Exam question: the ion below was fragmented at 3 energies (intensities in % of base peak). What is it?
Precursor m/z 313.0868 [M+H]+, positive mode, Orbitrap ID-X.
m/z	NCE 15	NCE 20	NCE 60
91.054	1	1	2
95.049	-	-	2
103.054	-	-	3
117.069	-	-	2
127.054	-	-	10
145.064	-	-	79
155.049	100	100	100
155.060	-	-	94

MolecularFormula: C14H12N6OS
Structure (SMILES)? Cn1nnc(NC(=S)NC(=O)c2cccc3ccccc23)n1
